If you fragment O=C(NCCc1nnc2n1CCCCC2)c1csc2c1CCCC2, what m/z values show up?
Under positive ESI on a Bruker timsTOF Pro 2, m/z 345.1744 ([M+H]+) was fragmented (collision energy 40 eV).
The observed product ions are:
122.072 4 C6H8N3+
137.042 7 C8H9S+
164.119 85 C9H14N3+
165.037 100 C9H9OS+
345.175 2 C18H25N4OS+
